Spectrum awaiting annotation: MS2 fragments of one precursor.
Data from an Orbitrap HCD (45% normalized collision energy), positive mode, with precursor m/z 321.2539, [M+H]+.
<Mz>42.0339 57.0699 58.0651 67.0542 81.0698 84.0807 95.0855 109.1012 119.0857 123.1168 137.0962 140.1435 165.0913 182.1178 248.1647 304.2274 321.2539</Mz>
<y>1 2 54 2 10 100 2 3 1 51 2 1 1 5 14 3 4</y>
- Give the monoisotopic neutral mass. 320.2464
- Which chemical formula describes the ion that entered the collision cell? C19H33N2O2+
- Label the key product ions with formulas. 248.1647 C15H22NO2+; 182.1178 C10H16NO2+; 123.1168 C9H15+; 109.1012 C8H13+; 84.0807 C5H10N+; 81.0698 C6H9+; 58.0651 C3H8N+
- Formula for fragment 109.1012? C8H13+
- Neutral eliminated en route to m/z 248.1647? C4H11N
- Signature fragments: 84.0807 = tetrahydropyridinium (piperidine type); 57.0699 = butyl cation
- Empirical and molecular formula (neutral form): C19H32N2O2
- Index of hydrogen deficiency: 5
- What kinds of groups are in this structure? amide; ketone; secondary amine; piperidine
- Annotated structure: CC1(C)CC(NC(=O)C2CC3CCCC(C2)C3=O)CC(C)(C)N1
